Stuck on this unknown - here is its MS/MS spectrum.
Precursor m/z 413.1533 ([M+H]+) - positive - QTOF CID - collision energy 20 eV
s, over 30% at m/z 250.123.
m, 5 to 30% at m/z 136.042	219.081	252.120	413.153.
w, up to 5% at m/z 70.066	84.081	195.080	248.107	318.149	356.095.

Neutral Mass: 412.1450
Precursor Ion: C14H29N4O6S2+
Fragments: 250.123 C9H20N3O3S+, 219.081 C8H15N2O3S+, 136.042 C4H10NO2S+
Formula: C14H28N4O6S2
Rdbe: 3
Groups: amide, sulfonamide
Smiles: CC(NS(C)(=O)=O)C(=O)NC1CC(N(C)C(=O)C(C)(C)NS(C)(=O)=O)C1
